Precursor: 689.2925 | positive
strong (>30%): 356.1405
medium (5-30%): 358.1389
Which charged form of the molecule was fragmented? [2M+Na]+. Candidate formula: C17H23N3O2S. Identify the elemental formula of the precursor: C34H46N6NaO4S2+. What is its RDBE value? 8. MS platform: Bruker timsTOF Pro 2. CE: 20 eV. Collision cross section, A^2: 267.5.
